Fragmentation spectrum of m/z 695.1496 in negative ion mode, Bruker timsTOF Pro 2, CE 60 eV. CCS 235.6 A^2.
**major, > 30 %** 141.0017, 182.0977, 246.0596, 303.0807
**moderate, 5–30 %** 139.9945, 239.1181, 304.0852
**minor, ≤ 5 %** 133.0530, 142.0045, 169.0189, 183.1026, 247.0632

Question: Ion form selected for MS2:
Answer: [2M-H]-
Question: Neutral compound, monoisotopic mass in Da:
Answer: 348.0780
Question: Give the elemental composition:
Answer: C16H16N2O5S
Question: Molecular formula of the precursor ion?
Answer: C32H31N4O10S2-
Question: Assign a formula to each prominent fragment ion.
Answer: 303.0807 C15H15N2O3S-; 246.0596 C13H12NO2S-; 141.0017 C6H5O2S-
Question: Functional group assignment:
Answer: carboxylic acid; amide; aniline nitrogen; sulfonamide; benzene ring
Question: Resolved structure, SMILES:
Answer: CNC(=O)c1ccc(S(=O)(=O)Nc2cccc(CC(=O)O)c2)cc1
